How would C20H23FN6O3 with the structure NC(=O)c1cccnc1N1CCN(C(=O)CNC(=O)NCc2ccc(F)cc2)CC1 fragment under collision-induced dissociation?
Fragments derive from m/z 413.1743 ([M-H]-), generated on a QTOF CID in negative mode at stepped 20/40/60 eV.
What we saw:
(136.086 : 12) (C7H10N3-); (187.096 : 17); (205.108 : 31) (C10H13N4O-); (205.113 : 11); (205.126 : 9); (207.057 : 100) (C10H8FN2O2-); (244.120 : 11) (C12H14N5O-); (263.135 : 15); (288.127 : 11)
Collision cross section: 191.5
